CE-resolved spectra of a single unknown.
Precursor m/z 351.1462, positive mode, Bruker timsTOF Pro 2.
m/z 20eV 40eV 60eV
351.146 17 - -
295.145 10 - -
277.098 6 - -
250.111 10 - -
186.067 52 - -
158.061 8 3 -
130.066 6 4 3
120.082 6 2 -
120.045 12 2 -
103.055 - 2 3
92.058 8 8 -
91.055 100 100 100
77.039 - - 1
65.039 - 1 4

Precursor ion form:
[M+H]+
Peak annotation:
186.067 C10H8N3O+, 120.045 C7H6NO+, 91.055 C7H7+
Anyone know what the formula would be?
C19H18N4O3
Which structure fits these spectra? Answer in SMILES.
CCOC(=O)c1ccc(NC(=O)c2cn(Cc3ccccc3)nn2)cc1
